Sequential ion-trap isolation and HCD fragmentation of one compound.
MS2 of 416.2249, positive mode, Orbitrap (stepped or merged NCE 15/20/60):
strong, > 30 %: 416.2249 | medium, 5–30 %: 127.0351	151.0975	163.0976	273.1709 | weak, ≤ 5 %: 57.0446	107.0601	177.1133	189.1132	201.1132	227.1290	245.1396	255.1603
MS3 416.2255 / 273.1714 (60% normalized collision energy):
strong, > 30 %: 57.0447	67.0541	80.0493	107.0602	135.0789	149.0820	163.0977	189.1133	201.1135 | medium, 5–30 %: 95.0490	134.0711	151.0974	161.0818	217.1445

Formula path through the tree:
C22H28F2N5O+, minus C7H7F2N gives C15H21N4O+
{"adduct": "[M+H]+", "formula": "C22H27F2N5O", "name": "3-{1-[6-(CYCLOPROPYLAMINO)PYRIMIDIN-4-YL]PIPERIDIN-4-YL}-N-[(2,5-DIFLUOROPHENYL)METHYL]PROPANAMIDE", "smiles": "O=C(CCC1CCN(c2cc(NC3CC3)ncn2)CC1)NCc1cc(F)ccc1F"}
